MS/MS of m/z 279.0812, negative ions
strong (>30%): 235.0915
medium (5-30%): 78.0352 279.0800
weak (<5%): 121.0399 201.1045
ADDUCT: [M-H]-
FORMULA: C13H16N2O3S
FRAGMENTS: 235.0915 C12H15N2OS-, 201.1045 C12H13N2O-, 78.0352 C5H4N-
SMILES: CC1(CNC(=O)c2ccc(C(=O)O)nc2)CCCS1
NAME: 5-{[(2-methylthiolan-2-yl)methyl]carbamoyl}pyridine-2-carboxylic acid
INSTRUMENT: Bruker timsTOF Pro 2
COLLISION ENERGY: stepped 20/40/60 eV
CCS: 165.2
